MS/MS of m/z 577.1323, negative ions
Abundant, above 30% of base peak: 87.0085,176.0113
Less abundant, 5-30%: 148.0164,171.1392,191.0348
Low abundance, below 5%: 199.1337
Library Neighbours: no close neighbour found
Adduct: [M+Cl]-
Formula: C24H30O14
Fragments: 191.0348 C10H7O4-, 176.0113 C9H4O4-, 148.0164 C8H4O3-, 87.0085 C3H3O3-
Smiles: COc1cc2ccc(=O)oc2cc1OC1OC(COC2OC(C)C(O)C(O)C2O)C(O)C(OC(C)=O)C1O
Instrument: Orbitrap ID-X
Collision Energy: 60% (normalized)
